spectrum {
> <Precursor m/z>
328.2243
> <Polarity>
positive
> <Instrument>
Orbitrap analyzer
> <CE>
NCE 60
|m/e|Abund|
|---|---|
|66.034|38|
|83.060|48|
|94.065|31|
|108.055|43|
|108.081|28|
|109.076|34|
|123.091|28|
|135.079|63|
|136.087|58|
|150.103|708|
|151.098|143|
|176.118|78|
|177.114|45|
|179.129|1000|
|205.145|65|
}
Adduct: [M+H]+
Formula: C17H25N7
Groups: piperazine, pyrimidine
Smiles: CCNc1cc(C)nc(N2CCN(c3ncc(CC)cn3)CC2)n1
